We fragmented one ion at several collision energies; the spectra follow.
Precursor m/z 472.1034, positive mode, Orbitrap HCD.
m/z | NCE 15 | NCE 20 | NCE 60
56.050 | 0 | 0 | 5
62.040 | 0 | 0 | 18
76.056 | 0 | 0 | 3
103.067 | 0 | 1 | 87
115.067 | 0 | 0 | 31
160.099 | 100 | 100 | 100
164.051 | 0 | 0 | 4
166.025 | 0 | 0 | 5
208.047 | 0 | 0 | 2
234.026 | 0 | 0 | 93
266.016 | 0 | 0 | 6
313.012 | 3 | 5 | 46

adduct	[M+H]+
fragments	313.012 C12H10FN2O3S2+, 160.099 C5H11FN5+
formula	C17H19F2N7O3S2
smiles	O=C(NCCc1nnn(CCF)n1)Nc1nc(C)c(-c2ccc(S(C)(=O)=O)c(F)c2)s1
name	NVP-QAV-572
